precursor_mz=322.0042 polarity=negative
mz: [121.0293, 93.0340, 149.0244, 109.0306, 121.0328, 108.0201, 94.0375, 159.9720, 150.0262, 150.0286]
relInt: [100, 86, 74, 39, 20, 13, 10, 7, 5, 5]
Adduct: [M-H]-
Neutral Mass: 323.0116
Formula: C15H11Cl2NO3
Groups: amide, benzene ring, aryl chloride
Name: N-(2,3-dichlorophenyl)-2,3-dihydro-1,4-benzodioxine-2-carboxamide
Smiles: O=C(Nc1cccc(Cl)c1Cl)C1COc2ccccc2O1
Instrument: Bruker timsTOF Pro 2
Collision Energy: 20/40/60 eV combined
Ccs: 171.2
